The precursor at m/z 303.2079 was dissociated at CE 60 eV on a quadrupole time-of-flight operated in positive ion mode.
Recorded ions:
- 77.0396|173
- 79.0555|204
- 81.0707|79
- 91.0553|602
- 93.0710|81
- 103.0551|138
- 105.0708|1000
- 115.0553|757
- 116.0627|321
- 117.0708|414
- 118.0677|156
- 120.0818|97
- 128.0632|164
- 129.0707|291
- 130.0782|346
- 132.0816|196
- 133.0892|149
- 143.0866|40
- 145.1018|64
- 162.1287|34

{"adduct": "[M+H]+", "neutral_mass": "302.1994", "candidate_formulas": "C11H26N8S (+1.7 ppm), C18H26N2O2 (+4.0 ppm), C8H24F2N8O2 (+5.3 ppm), C23H26 (-9.4 ppm); 13 CHNOPSFCl formulas within 10 ppm", "formula": "C18H26N2O2", "fragments": "115.0553 C9H7+, 105.0708 C8H9+, 91.0553 C7H7+", "smiles": "Cc1ccccc1C1(CNC(=O)NC2CCC(O)CC2)CC1"}
